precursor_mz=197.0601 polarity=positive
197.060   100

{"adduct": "[M+H]+", "neutral_mass": "196.0524", "formula": "C13H8O2", "instrument": "Orbitrap ID-X", "collision_energy": "NCE 20%"}
